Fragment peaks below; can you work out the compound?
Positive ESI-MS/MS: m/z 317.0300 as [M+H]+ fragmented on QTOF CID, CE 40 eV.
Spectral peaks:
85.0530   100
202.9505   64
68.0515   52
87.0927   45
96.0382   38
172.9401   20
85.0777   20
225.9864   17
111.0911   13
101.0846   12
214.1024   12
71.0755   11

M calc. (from [M+H]+): 317.0300 - 1.0073 = 316.0227 Da
The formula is C12H14BrFN2O2 (+1.4 ppm, RDBE 6).
Consistent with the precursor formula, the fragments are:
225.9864 C9H9BrNO+, loss of C3H6FNO
202.9505 C7H5BrFO+, loss of C5H10N2O
172.9401 C6H3BrF+, loss of C6H12N2O2
111.0911 C6H11N2+, loss of C6H4BrFO2
96.0382 C6H5F+, loss of C6H10BrN2O2
87.0927 C4H11N2+, loss of C8H4BrFO2
85.0777 C4H9N2+, loss of C8H6BrFO2
85.0530 C4H7NO+, loss of C8H8BrFNO
68.0515 C4H6N+, loss of C8H9BrFNO2
Substructure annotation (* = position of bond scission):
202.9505 *COc1ccc(Br)cc1F
172.9401 *c1ccc(Br)cc1F
96.0382 *c1ccc(*)c(F)c1
87.0927 *N1CCNCC1
Spectrum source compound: O=C(COc1ccc(Br)cc1F)N1CCNCC1, C12H14BrFN2O2.
